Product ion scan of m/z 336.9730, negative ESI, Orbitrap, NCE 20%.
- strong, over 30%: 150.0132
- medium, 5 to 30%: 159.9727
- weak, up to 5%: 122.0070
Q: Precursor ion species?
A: [M-H]-
Q: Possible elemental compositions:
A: C7H7Cl2F3N4O4 (+1.9 ppm), C13H8Cl2N4OS (+2.0 ppm), C13H10ClF3OS2 (-3.2 ppm), C12H7F4O3PS (+3.9 ppm); 57 CHNOPSFCl formulas within 5 ppm
Q: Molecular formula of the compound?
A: C13H8Cl2N4OS
Q: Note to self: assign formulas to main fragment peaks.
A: 159.9727 C6H4Cl2N-; 150.0132 C6H4N3S-
Q: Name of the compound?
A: BTdCPU
Q: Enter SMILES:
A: O=C(Nc1ccc(Cl)c(Cl)c1)Nc1ccc2nnsc2c1
